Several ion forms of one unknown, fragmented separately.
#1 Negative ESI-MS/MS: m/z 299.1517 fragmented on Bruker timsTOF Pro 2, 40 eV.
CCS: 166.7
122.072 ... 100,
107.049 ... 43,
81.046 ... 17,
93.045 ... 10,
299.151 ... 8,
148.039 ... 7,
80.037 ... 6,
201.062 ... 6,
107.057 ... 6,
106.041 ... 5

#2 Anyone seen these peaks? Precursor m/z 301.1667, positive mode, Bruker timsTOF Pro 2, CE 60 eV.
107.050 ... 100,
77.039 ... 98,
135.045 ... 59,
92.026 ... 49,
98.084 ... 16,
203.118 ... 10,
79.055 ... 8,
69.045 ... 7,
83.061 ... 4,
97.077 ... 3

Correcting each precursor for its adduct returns 300.1590 from 299.1517 as [M-H]-; 300.1594 from 301.1667 as [M+H]+.
Formula	C16H20N4O2
Fragments	from the [M-H]- precursor, 148.039 C8H6NO2-; 122.072 C6H8N3-; 107.049 C7H7O-; 93.045 C5H5N2-; 81.046 C4H5N2-
Smiles	n1cc[nH]c1C1CN(C(=O)c2cccc(OC)c2)CCN1C
